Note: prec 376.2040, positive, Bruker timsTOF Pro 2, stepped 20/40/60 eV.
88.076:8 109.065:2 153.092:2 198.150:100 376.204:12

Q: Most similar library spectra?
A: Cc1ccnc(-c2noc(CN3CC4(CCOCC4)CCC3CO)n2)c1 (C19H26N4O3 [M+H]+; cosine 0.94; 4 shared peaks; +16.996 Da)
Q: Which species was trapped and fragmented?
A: [M+H]+
Q: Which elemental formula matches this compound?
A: C20H26FN3O3
Q: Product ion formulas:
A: 198.150 C11H20NO2+, 88.076 C4H10NO+
Q: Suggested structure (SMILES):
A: n1c(-c2ccc(F)c(C)c2)noc1CN1CC2(CCOCC2)CCC1CO
